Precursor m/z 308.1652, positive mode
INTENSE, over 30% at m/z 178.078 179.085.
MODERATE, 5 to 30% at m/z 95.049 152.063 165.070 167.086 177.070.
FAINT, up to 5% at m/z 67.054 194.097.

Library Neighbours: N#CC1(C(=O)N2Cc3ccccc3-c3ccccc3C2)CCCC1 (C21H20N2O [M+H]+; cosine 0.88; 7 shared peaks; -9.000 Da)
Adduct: [M+H]+
Neutral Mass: 307.1572
Candidate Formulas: C14H27Cl2N3 (-0.9 ppm), C20H21NO2 (+2.3 ppm), C10H19F2N7O2 (+3.6 ppm), C14H23F2NO4 (-5.2 ppm), C15H19F2N5 (-9.5 ppm); 23 CHNOPSFCl formulas within 10 ppm
Formula: C20H21NO2
Groups: amide, alcohol, benzene ring
Smiles: O=C(N1Cc2ccccc2-c2ccccc2C1)C1(O)CCCC1
Instrument: Bruker timsTOF Pro 2
Collision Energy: 60 eV
Ccs: 172.2
